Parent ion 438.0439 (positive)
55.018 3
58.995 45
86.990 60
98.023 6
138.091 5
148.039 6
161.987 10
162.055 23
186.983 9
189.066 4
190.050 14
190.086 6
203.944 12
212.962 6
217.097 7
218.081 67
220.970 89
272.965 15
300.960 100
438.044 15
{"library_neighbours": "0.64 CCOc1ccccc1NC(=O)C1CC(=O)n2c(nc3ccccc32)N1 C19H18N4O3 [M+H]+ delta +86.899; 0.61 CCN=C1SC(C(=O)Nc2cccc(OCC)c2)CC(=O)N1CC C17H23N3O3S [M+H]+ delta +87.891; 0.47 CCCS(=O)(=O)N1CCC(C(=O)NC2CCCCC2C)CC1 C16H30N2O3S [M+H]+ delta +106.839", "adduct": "[M+H]+", "neutral_mass": "437.0368", "candidate_formulas": "C19H17Cl2N3O3S (-0.3 ppm), C15H18ClFN3O5PS (-2.5 ppm), C16H8N9O5P (-4.5 ppm); 159 CHNOPSFCl formulas within 5 ppm", "formula": "C19H17Cl2N3O3S", "fragments": "300.960 C11H7Cl2N2O2S+, 220.970 C7H7Cl2N2S+, 218.081 C12H12NO3+", "smiles": "CCOc1ccc(NC(=O)C2CC(=O)N=C(Nc3ccc(Cl)c(Cl)c3)S2)cc1", "instrument": "Orbitrap ID-X", "collision_energy": "NCE 20/30/60 merged"}
